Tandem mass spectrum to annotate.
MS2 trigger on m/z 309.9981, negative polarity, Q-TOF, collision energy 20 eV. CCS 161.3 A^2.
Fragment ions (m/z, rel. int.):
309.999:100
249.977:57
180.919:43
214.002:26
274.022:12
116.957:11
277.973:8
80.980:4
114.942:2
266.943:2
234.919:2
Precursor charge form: [M-H]-
The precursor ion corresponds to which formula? C10H13ClNO4S2-
Note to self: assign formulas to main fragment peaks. 277.973 C9H9ClNO3S2-; 274.022 C10H12NO4S2-; 249.977 C8H9ClNO2S2-; 214.002 C8H8NO2S2-; 180.919 C4H2ClO2S2-; 116.957 C4H2ClS-; 80.980 C4HS-
What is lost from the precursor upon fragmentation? CH4O (methanol) to 277.973; ClH (hydrogen chloride) to 274.022
Which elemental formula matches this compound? C10H14ClNO4S2
Calculate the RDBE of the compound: 4
Substructures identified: ester; methoxy; sulfonamide; thiophene; aryl chloride
Annotation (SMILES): COC(=O)C(NS(=O)(=O)c1ccc(Cl)s1)C(C)C
Library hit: methyl 2-(5-chlorothiophene-2-sulfonamido)-3-methylbutanoate
